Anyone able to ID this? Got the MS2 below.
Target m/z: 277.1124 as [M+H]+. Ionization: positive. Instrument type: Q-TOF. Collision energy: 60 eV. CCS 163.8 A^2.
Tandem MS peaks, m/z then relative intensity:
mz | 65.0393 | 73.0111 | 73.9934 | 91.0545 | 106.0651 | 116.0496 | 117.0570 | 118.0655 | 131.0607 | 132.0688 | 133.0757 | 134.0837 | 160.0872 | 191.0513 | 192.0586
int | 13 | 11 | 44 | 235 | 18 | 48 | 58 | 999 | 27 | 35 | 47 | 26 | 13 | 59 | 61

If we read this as [M+H]+, the neutral should be 277.1124 - 1.0073 = 276.1051 Da.
25 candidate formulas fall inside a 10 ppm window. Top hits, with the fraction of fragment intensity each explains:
C13H16N4OS +2.3 ppm, 100%
C10H14F2N4O3 +6.3 ppm, 92%
C15H17ClN2O +7.9 ppm, 93%
m/z 73.0111: C3H5S+ (C13H16N4OS); unassigned (C15H17ClN2O).
Fragment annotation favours C13H16N4OS, with a +2.3 ppm error and RDBE of 8.
Main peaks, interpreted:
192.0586 C9H10N3S+, loss of C4H7NO
91.0545 C7H7+, loss of C6H10N4OS
Which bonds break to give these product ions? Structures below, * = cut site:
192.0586 *Sc1nnc(-c2ccc(C)cc2)[nH]1
91.0545 *c1ccc(C)cc1
Compound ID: 2-{[5-(4-methylphenyl)-4H-1,2,4-triazol-3-yl]sulfanyl}butanamide; molecular formula C13H16N4OS; SMILES CCC(Sc1nnc(-c2ccc(C)cc2)[nH]1)C(N)=O
